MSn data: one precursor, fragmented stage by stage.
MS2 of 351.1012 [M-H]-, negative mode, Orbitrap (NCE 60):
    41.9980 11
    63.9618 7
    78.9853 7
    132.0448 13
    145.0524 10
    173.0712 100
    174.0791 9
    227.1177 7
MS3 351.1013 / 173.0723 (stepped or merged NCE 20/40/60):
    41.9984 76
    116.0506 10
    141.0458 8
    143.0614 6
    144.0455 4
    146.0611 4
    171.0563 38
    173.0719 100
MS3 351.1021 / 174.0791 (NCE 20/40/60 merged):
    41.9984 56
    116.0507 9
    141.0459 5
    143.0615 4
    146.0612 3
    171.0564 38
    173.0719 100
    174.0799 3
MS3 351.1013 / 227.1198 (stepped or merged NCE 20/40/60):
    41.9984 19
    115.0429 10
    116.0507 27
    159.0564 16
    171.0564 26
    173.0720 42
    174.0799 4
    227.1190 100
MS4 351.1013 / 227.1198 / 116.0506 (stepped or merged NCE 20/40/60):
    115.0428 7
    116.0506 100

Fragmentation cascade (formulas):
C16H19N2O5S-, minus C6H10O4S gives C10H9N2O-
C16H19N2O5S-, minus C6H9O4S gives C10H10N2O-
C16H19N2O5S-, minus C2H4O4S gives C14H15N2O-, minus C6H9NO gives C8H6N-
{"formula": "C16H20N2O5S", "smiles": "CS(=O)(=O)N1CCc2cc(C(=O)N3CCCC(C(=O)O)C3)ccc21"}
